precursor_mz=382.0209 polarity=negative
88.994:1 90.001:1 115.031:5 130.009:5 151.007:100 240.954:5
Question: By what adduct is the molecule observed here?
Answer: [M-H]-
Question: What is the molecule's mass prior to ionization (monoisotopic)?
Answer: 383.0277
Question: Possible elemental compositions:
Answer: C14H14ClN5O2S2 (+1.1 ppm), C16H15Cl2N3O2S (+5.2 ppm), C8H19Cl2N5O4S2 (+6.9 ppm); 176 CHNOPSFCl formulas within 10 ppm
Question: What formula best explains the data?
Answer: C14H14ClN5O2S2
Question: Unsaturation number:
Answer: 10
Question: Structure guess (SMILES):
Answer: C(=O)(NCC=C)NC(=O)CSc1nnc(Nc2ccccc2Cl)s1
Question: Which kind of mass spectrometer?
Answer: Bruker timsTOF Pro 2
Question: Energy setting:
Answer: 40 eV
Question: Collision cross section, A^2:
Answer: 193.5
